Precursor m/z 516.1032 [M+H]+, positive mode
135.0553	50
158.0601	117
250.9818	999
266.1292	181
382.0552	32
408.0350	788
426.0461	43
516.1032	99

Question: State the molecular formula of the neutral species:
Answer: C26H22BrN5O2
Question: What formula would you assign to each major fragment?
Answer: 408.0350 C20H15BrN3O2+, 266.1292 C16H16N3O+, 250.9818 C10H8BrN2O+
Question: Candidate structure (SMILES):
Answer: C#CCN(Cc1cc2c(=O)nc(C)[nH]c2cc1Br)c1ccc(C(=O)NCc2cccnc2)cc1
Question: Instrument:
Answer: Orbitrap ID-X
Question: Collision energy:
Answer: 20% (normalized)
